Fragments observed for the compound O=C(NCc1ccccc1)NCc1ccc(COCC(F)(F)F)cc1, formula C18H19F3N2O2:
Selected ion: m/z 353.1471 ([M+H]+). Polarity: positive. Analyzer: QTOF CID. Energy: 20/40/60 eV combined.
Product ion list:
- TALL: 91.0545 [C7H7+]; 203.0682 [C10H10F3O+]; 353.1475 [C18H20F3N2O2+]
- MEDIUM: 77.0388 [C6H5+]; 93.0700 [C7H9+]; 103.0545 [C8H7+]; 105.0699 [C8H9+]; 119.0496 [C8H7O+]; 120.0810 [C8H10N+]; 123.0608; 210.1275; 253.1338 [C16H17N2O+]
Ion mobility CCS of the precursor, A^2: 181.5
